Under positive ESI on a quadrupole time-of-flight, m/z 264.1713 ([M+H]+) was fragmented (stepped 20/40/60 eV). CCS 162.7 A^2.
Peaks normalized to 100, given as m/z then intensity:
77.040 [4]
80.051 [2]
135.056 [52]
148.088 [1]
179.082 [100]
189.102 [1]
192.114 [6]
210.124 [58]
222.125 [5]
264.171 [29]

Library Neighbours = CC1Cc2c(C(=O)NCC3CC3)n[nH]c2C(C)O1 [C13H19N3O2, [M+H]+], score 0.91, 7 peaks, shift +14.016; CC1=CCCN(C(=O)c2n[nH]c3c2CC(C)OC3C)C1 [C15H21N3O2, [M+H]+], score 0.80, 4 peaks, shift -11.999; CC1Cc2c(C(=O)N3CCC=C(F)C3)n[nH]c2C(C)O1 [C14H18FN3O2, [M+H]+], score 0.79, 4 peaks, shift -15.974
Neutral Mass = 263.1634
Formula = C14H21N3O2
Smiles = CC1Cc2c(C(=O)N(C)CC3CC3)n[nH]c2C(C)O1
